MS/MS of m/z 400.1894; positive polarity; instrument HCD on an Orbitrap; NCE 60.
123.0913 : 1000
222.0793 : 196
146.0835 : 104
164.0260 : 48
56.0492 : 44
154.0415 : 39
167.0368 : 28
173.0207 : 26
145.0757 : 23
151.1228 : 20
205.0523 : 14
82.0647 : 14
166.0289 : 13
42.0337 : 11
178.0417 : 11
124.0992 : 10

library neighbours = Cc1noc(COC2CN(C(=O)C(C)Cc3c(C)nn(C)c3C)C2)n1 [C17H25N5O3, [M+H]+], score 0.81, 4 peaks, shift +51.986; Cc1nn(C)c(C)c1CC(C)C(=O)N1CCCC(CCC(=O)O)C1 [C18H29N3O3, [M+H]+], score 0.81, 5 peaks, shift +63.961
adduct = [M+H]+
neutral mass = 399.1826
formula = C21H26ClN5O
fragments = 222.0793 C11H13ClN3+; 146.0835 C9H10N2+; 123.0913 C7H11N2+; 56.0492 C3H6N+
rdbe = 11
smiles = c1(Cl)ccc(-n2nc(C)c(C)c2NC(=O)C(C)Cc2c(C)nn(C)c2C)cc1
name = N-[1-(4-chlorophenyl)-3,4-dimethyl-1H-pyrazol-5-yl]-2-methyl-3-(1,3,5-trimethyl-1H-pyrazol-4-yl)propanamide
